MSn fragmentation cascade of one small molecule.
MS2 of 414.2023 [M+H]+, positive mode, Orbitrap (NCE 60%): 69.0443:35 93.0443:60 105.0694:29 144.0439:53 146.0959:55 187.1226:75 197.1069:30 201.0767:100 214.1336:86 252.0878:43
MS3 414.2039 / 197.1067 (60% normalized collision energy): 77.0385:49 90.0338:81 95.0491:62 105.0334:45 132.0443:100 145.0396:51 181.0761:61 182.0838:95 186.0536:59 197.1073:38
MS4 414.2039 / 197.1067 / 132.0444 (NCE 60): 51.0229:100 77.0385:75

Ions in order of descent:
C23H24N7O+, minus C10H11N5O gives C13H13N2+
Which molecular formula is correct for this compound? C23H23N7O
Give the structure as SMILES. Cc1ccc(C)c(-n2ncc(NCc3nnc4n(C)c(=O)c5ccccc5n34)c2C)c1
